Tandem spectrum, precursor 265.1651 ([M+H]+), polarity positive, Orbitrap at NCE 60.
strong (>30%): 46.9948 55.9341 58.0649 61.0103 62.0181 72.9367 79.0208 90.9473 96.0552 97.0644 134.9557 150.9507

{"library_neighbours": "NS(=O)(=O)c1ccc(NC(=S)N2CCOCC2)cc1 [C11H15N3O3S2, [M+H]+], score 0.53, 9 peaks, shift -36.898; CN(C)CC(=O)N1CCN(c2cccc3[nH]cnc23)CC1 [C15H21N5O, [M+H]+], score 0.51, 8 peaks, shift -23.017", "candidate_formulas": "C8H21ClN8 (+0.2 ppm), C13H28OS2 (-1.3 ppm), C12H24O6 (+2.0 ppm), C13H20N4O2 (-3.0 ppm)", "formula": "C13H20N4O2", "precursor_ion": "C13H21N4O2+", "fragments": "97.0644 C6H9O+, 96.0552 C4H6N3+, 58.0649 C3H8N+", "smiles": "CN(C)C(=O)Cn1cc(NC(=O)C2CC2(C)C)cn1"}
